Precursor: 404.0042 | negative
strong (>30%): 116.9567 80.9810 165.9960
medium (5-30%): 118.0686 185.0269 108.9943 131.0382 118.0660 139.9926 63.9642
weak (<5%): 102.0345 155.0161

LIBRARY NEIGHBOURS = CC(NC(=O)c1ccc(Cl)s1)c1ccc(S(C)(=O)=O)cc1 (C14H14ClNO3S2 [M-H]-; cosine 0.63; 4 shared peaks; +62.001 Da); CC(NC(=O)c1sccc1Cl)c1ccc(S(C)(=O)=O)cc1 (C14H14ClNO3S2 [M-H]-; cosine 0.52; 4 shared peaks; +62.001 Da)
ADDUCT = [M+HCOO]-
FORMULA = C14H14ClNO4S2
FRAGMENTS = 165.9960 C7H4NO2S-; 116.9567 C4H2ClS-; 80.9810 C4HS-
GROUPS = amide; sulfone; alcohol; benzene ring; thiophene; aryl chloride
NAME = 5-chloro-N-{[4-(2-hydroxyethanesulfonyl)phenyl]methyl}thiophene-2-carboxamide
SMILES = O=C(NCc1ccc(S(=O)(=O)CCO)cc1)c1ccc(Cl)s1
INSTRUMENT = Bruker timsTOF Pro 2
COLLISION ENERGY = 60 eV
CCS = 186.6
